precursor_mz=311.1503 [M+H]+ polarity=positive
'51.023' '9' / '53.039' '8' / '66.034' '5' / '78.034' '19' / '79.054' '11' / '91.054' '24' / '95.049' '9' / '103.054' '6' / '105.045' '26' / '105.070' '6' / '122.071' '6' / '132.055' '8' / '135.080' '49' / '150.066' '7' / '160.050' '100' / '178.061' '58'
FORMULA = C17H18N4O2
SMILES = COc1cc(C)cc(CNC(=O)c2cnn3ccc(C)nc23)c1
INSTRUMENT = Orbitrap ID-X, MSn scans merged into one pseudo-MS2
COLLISION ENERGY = merged NCE 20/30/40/60
